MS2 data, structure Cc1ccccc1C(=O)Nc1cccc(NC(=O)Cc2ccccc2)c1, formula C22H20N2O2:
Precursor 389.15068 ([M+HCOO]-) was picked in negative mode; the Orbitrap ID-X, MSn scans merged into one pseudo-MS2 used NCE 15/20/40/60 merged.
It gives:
(41.99822 3) (44.99765 7) (91.05471 10) (117.03396 3) (133.04021 9) (159.01951 4) (225.10231 15) (251.08161 25) (343.14454 100)
